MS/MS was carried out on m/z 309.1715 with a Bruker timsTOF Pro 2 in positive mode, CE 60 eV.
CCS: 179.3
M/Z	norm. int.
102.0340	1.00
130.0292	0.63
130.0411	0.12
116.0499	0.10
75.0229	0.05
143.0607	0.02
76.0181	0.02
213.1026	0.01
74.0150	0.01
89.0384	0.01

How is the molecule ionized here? [M+H]+. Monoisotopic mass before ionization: 308.1637. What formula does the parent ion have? C18H21N4O+. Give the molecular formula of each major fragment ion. 130.0292 C8H4NO+, 116.0499 C8H6N+, 102.0340 C7H4N+, 75.0229 C6H3+. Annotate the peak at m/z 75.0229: C6H3+. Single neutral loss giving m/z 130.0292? C10H17N3. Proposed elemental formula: C18H20N4O. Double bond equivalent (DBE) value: 11. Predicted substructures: amide; nitrile; benzene ring; pyrrolidine; pyrazole. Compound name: 3-{2-[(3,5-dimethyl-1H-pyrazol-1-yl)methyl]pyrrolidine-1-carbonyl}benzonitrile. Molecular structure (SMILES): Cc1cc(C)n(CC2CCCN2C(=O)c2cccc(C#N)c2)n1.
